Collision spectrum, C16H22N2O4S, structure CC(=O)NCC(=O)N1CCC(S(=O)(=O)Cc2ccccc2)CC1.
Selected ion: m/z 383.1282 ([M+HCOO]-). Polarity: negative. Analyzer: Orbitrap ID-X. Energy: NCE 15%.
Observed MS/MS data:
44.9977	999
155.0164	205
337.1218	277	C16H21N2O4S-
